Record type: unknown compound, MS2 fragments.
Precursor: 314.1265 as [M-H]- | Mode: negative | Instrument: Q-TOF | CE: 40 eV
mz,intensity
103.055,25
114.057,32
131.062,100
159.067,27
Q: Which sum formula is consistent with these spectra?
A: C15H17N5O3
Q: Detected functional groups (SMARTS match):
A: carboxylic acid; amide; benzene ring; pyrrolidine
Q: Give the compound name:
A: 1-{2-[5-(4-methylphenyl)-2H-1,2,3,4-tetrazol-2-yl]acetyl}pyrrolidine-2-carboxylic acid
Q: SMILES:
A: Cc1ccc(-c2nnn(CC(=O)N3CCCC3C(=O)O)n2)cc1
